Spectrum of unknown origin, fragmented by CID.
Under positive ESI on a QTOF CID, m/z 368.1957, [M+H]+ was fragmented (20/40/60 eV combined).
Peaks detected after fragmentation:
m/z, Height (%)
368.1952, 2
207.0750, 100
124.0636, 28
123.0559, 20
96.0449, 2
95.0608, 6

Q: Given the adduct [M+H]+, what is the neutral mass? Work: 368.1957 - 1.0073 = 367.1884 Da.
Formula: C19H24F3N3O, +3.5 ppm, RDBE 8 (one of 47 candidates at 10 ppm).
Identify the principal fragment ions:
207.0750 C8H10F3N2O+, loss of C11H15N
124.0636 C6H8N2O+, loss of C13H17F3N
123.0559 C6H7N2O+, loss of C13H18F3N
95.0608 C5H7N2+, loss of C14H18F3NO
Matched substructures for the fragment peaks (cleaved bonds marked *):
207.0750 *Cc1c(C)nn(C)c1OCC(F)(F)F
95.0608 *c1c(C)nn(C)c1*
Annotated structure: 4-[(3-benzylpyrrolidin-1-yl)methyl]-1,3-dimethyl-5-(2,2,2-trifluoroethoxy)-1H-pyrazole (C19H24F3N3O), Cc1nn(C)c(OCC(F)(F)F)c1CN1CCC(Cc2ccccc2)C1
